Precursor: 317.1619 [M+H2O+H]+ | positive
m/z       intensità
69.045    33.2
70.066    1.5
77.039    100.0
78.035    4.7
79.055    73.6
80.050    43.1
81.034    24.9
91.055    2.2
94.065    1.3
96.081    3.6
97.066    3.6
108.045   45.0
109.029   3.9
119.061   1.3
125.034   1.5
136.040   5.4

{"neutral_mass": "298.1430", "candidate_formulas": "C13H27FO2S2 (+1.4 ppm), C16H18N4O2 (+3.6 ppm), C16H26OS2 (+5.2 ppm), C12H24ClFN2O3 (-6.3 ppm), C13H24F2O3S (+8.8 ppm); 29 CHNOPSFCl formulas within 10 ppm", "formula": "C16H18N4O2", "smiles": "O=C(O)C(c1ccccc1)N1CCN(c2cnccn2)CC1", "instrument": "Bruker timsTOF Pro 2", "collision_energy": "60 eV", "ccs": "176.3"}
